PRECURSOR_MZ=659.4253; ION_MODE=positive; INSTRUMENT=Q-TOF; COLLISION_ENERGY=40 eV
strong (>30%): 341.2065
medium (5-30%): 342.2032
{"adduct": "[2M+Na]+", "formula": "C16H26N6O"}
